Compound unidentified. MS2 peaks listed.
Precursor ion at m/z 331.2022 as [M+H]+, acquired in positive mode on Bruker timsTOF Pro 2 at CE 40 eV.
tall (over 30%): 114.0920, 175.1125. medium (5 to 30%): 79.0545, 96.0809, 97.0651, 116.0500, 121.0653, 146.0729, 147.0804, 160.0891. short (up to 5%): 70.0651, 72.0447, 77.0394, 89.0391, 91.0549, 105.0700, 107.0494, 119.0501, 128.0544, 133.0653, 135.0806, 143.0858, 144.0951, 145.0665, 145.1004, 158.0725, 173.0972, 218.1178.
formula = C19H26N2O3
smiles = COc1ccc2c(c1)CCCC2CNC(=O)NC1CC2CCC1O2
